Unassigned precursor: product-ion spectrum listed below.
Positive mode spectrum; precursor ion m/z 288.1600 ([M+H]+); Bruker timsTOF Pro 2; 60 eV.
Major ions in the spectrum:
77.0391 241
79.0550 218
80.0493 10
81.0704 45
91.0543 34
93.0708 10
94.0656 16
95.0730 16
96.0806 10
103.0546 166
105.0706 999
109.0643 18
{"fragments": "105.0706 C8H9+, 103.0546 C8H7+, 81.0704 C6H9+, 79.0550 C6H7+, 77.0391 C6H5+", "formula": "C17H21NO3", "rdbe": "8", "groups": "carboxylic acid, amide, benzene ring, piperidine", "smiles": "Cc1ccccc1CC(=O)N1CCC2(CC1)CC2C(=O)O"}
